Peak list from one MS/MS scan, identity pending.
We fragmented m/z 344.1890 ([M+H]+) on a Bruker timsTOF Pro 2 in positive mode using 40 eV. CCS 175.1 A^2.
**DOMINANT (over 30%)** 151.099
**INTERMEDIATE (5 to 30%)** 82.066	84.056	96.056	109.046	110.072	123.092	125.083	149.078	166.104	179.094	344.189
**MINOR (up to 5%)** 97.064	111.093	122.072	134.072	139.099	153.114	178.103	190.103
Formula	C18H22FN5O
Smiles	Cc1nnc2n1CC(C(=O)NC1(Cc3ccc(F)cc3)CC1)N(C)C2
